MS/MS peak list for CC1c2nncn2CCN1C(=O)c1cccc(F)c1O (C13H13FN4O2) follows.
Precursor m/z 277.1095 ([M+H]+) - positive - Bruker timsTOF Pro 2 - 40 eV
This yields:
70.0664	144
96.0562	34
139.0197	123
139.0986	999
208.0771	25
